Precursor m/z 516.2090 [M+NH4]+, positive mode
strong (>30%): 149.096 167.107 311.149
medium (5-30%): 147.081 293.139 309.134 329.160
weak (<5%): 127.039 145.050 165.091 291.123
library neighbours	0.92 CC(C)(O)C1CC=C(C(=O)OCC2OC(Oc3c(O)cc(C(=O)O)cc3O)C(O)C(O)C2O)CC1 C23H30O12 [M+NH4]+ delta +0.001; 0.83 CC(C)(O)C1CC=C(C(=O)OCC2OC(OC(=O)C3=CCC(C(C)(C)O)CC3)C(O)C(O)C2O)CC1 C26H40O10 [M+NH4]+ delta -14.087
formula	C23H30O12
class	Tannins / Hydrolyzable tannins
np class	Shikimates and Phenylpropanoids > Phenolic acids (C6-C1)
groups	carboxylic acid, ester, phenol, alcohol, glycoside, benzene ring
smiles	CC(C)(O)C1CC=C(C(=O)OCC2OC(Oc3cc(C(=O)O)cc(O)c3O)C(O)C(O)C2O)CC1
name	cypellocarpin A
instrument	Orbitrap ID-X
collision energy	NCE 20
